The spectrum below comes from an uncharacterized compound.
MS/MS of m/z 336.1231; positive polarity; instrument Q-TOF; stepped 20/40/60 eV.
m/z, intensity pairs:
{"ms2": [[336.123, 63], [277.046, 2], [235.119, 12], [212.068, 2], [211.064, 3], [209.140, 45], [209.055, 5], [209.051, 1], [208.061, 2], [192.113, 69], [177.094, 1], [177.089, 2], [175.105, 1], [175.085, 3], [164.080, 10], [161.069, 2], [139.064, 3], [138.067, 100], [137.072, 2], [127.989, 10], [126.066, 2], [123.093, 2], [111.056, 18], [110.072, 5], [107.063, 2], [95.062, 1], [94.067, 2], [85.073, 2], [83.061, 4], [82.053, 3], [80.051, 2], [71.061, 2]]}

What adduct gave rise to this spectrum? [M+H]+
Exact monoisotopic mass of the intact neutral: 335.1149
Give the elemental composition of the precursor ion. C15H19ClN5O2+
Product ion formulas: 209.140 C10H17N4O+, 192.113 C10H14N3O+, 138.067 C6H8N3O+
Q: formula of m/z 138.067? C6H8N3O+
m/z 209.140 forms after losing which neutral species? C5H2ClNO
Candidate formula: C15H18ClN5O2
Rings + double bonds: 9
Can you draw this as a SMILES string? Clc1c[nH]c(C(=O)NC2CCN(c3nccn(C)c3=O)CC2)c1
